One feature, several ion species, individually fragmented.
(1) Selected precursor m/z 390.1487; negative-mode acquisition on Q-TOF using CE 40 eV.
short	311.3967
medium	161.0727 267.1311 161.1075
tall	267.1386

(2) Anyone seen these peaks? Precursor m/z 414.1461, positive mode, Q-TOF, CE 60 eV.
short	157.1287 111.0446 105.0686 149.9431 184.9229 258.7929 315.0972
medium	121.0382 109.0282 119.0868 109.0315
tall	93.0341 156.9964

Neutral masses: 391.1560 from 390.1487 as [M-H]-; 391.1569 from 414.1461 as [M+Na]+.
What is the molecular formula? C19H25N3O4S
Exercise: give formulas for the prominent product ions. from the [M-H]- precursor, 161.1075 C10H13N2-, 161.0727 C9H9N2O-
Which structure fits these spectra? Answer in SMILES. CC(C)Oc1ccc(S(=O)(=O)NC2(c3noc(C4CC4)n3)CCCC2)cc1
Putative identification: N-[1-(5-cyclopropyl-1,2,4-oxadiazol-3-yl)cyclopentyl]-4-(propan-2-yloxy)benzene-1-sulfonamide
